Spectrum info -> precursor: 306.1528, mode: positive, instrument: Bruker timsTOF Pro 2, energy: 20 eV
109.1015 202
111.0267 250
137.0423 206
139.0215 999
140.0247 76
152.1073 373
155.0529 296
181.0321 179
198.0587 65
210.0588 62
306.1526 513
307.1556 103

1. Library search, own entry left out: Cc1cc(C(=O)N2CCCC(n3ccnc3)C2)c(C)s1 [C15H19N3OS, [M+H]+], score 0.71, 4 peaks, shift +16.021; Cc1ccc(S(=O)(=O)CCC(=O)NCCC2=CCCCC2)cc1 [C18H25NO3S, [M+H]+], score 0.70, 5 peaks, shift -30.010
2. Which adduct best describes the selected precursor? [M+H]+
3. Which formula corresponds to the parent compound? C17H23NO2S
4. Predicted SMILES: O=C(CC1OCCc2ccsc21)NCC1CCCC2CC12
